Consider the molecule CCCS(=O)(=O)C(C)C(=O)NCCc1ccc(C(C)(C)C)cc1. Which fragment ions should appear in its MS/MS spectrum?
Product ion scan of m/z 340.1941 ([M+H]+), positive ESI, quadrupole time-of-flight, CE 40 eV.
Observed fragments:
m/z:
77.0386,79.0543,86.0602,103.0547,104.0627,105.0704,119.0858,122.0970,131.0863,133.1020,145.1019,146.1086,148.1128,160.1255,161.1330,177.1153
rel. int.:
4,5,12,6,31,100,3,4,7,3,35,19,4,4,26,3
